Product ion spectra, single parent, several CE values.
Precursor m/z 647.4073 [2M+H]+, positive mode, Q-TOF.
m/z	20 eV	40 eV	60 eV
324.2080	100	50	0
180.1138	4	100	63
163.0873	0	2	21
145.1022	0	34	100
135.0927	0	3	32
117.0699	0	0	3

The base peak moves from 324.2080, C20H26N3O+, at the lowest energy to 145.1022, C11H13+, at the highest.
Assign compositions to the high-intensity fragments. 324.2080 C20H26N3O+, 180.1138 C9H14N3O+, 163.0873 C9H11N2O+, 145.1022 C11H13+, 135.0927 C8H11N2+. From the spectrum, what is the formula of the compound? C20H25N3O. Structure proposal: CC1(C)CC(NC(=O)Cc2n[nH]c3c2CCCC3)c2ccccc21. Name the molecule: N-(3,3-dimethyl-2,3-dihydro-1H-inden-1-yl)-2-(4,5,6,7-tetrahydro-1H-indazol-3-yl)acetamide.
